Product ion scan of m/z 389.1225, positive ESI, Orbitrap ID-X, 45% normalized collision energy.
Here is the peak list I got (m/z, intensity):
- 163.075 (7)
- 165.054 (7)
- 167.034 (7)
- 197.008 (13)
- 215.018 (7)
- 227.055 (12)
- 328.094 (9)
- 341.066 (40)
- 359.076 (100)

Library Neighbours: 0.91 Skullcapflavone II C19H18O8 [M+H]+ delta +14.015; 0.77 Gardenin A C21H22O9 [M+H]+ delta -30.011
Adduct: [M+H]+
Candidate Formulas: C12H24N2O10S (+0.1 ppm), C13H23ClF2N4O3S (+1.2 ppm), C20H20O8 (-1.5 ppm), C9H16F4N10OS (-3.4 ppm); 82 CHNOPSFCl formulas within 5 ppm
Formula: C20H20O8
Class: Phenylpropanoids and polyketides > Flavonoids > O-methylated flavonoids
Np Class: Shikimates and Phenylpropanoids / Flavonoids
Name: Demethylnobiletin
Smiles: O(C)c1ccc(-c2cc(=O)c3c(O)c(OC)c(OC)c(OC)c3o2)cc1OC
Reported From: Citrus reticulata, Citrus deliciosa, Mentha x piperita, Citrus unshiu and others
